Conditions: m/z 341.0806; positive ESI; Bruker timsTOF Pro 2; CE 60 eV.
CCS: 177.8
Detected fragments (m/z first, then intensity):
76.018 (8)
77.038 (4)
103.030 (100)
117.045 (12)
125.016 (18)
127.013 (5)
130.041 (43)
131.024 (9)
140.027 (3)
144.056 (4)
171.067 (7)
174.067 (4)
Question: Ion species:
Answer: [M+H]+
Question: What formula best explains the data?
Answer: C17H13ClN4O2
Question: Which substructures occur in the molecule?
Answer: amide; lactam; nitrile; benzene ring; pyridine; piperazine; aryl chloride
Question: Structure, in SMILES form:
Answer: N#Cc1ccc(C(=O)N2CCNC(=O)C2c2ccccc2Cl)nc1
